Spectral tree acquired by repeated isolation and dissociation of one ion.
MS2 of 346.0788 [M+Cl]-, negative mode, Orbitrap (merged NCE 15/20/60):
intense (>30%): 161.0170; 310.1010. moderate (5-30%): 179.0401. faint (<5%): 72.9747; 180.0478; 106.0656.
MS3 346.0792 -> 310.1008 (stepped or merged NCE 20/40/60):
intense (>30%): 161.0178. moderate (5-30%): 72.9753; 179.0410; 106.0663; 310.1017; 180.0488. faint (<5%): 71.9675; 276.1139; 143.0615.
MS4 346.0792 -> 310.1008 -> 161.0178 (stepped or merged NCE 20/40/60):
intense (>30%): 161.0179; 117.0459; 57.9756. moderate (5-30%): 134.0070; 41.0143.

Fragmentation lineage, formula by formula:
C17H17ClN3OS- -(ClH)-> C17H16N3OS- -(C9H11NO)-> C8H5N2S-
1. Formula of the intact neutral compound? C17H17N3OS
2. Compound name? 2-[(1H-benzimidazol-2-ylmethyl)sulfanyl]-N-(4-methylphenyl)acetamide
3. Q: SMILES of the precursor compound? Cc1ccc(NC(=O)CSCc2nc3ccccc3[nH]2)cc1
